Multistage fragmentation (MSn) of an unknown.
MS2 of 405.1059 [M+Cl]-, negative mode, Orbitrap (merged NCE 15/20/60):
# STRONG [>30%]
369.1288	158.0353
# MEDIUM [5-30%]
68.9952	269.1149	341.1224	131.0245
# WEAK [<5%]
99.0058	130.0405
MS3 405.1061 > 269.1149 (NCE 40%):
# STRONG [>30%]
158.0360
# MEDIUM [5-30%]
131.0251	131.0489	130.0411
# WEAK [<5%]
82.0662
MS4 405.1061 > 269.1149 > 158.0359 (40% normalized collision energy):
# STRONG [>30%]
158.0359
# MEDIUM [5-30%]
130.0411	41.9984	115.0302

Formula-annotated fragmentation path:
C15H17ClF3N6O2- -(C2H4ClF3O)-> C13H13N6O-
What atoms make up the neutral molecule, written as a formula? C15H17F3N6O2. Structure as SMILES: O=C(Nc1ccc(-n2cnnn2)cc1)N1CCCC(OCC(F)(F)F)C1.
